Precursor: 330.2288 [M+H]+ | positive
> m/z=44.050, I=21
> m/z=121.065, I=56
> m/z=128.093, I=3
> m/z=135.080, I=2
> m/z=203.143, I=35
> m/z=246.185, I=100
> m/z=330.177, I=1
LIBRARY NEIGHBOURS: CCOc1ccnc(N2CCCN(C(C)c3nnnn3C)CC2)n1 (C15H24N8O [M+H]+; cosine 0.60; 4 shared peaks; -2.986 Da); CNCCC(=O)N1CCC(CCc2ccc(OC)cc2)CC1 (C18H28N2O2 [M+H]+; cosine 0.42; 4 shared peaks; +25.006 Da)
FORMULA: C18H27N5O
SMILES: COc1ccc(C2(CNC(C)c3nnnn3C)CCCCC2)cc1
INSTRUMENT: Orbitrap ID-X
COLLISION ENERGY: NCE 20%
